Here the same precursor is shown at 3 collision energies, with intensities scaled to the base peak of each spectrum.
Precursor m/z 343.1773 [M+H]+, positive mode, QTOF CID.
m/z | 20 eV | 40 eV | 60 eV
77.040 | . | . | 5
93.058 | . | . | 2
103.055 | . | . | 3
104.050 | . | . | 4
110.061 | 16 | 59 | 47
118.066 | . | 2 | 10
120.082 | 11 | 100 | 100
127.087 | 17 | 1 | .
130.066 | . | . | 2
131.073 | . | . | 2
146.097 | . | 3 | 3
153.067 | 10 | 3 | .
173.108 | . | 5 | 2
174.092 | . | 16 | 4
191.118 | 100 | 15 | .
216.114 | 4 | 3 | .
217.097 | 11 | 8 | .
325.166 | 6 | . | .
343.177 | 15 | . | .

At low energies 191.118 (C11H15N2O+) dominates the spectrum; 120.082 (C8H10N+) does so at high energies.
{"fragments": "217.097 C12H13N2O2+, 191.118 C11H15N2O+, 174.092 C11H12NO+, 153.067 C7H9N2O2+, 127.087 C6H11N2O+, 120.082 C8H10N+, 118.066 C8H8N+, 110.061 C6H8NO+", "formula": "C18H22N4O3", "smiles": "Cc1nc(CNC(=O)NC2CC(C)N(c3ccccc3)C2=O)oc1C"}
